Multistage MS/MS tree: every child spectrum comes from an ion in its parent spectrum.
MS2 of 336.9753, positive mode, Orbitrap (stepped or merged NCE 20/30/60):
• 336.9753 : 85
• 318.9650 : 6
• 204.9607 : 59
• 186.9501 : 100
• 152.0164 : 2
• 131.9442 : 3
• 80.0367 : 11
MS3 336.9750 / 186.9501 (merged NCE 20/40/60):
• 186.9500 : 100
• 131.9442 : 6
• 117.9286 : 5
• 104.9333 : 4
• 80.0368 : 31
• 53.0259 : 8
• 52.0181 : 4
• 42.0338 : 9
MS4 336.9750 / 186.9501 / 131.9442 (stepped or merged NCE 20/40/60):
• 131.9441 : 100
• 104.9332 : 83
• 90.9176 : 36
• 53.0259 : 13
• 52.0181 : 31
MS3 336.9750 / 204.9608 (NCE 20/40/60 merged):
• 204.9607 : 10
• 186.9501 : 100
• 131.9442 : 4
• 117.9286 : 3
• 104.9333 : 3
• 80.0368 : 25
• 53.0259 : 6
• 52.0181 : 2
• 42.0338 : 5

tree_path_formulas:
C12H10BrN4OS+, minus C7H6N2S gives C5H4BrN2O+, minus C2HNO gives C3H3BrN+
Q: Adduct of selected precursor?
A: [M+H]+
Q: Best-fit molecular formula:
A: C12H9BrN4OS
Q: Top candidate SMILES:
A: Cn1cc(Br)c(C(=O)Nc2nc3ccccc3s2)n1
